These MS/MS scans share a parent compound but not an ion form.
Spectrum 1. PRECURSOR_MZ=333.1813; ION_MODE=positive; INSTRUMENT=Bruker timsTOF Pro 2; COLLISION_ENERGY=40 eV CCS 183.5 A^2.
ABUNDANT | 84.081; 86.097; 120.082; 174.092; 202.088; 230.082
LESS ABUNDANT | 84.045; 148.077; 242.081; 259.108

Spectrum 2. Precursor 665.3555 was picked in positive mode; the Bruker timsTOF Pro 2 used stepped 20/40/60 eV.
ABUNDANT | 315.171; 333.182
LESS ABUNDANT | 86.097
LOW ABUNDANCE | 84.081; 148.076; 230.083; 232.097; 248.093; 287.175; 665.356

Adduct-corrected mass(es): 332.1740 from 333.1813 as [M+H]+, 332.1741 from 665.3555 as [2M+H]+.
Provide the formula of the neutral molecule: C18H24N2O4. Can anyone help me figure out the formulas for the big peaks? from the [2M+H]+ precursor, 333.182 C18H25N2O4+, 315.171 C18H23N2O3+, 148.076 C9H10NO+, 86.097 C5H12N+, 84.081 C5H10N+. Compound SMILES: Cc1cc(C)c(C(=O)O)cc1NC(=O)C1CC(=O)N(CC(C)C)C1.
